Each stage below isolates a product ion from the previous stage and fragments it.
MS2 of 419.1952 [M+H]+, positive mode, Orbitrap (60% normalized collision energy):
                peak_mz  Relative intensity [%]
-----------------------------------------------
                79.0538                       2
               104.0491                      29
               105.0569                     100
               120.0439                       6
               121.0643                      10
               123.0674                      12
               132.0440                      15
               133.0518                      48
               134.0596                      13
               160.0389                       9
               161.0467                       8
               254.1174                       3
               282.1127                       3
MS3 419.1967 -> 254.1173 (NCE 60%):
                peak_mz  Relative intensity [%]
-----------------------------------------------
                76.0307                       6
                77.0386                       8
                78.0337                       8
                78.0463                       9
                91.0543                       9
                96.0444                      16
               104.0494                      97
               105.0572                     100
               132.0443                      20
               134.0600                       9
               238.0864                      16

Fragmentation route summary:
C25H27N2O4+ -(C9H11NO2)-> C16H16NO2+
{"formula": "C25H26N2O4", "smiles": "CCOc1ccccc1NC(=O)c1cccc(NC(=O)COc2c(C)cccc2C)c1"}
